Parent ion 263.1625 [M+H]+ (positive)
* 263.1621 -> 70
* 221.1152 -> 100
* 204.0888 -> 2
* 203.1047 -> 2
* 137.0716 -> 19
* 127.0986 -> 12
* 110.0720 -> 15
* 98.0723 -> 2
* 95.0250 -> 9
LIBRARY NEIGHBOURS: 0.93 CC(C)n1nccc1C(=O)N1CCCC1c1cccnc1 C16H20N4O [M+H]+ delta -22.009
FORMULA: C12H18N6O
PRECURSOR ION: C12H19N6O+
FRAGMENTS: 221.1152 C9H13N6O+, 137.0716 C7H9N2O+, 127.0986 C5H11N4+, 110.0720 C5H8N3+, 95.0250 C4H3N2O+
SMILES: Cc1nnc(CNC(=O)c2ccnn2C(C)C)n1C
INSTRUMENT: Bruker timsTOF Pro 2
COLLISION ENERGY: 20 eV
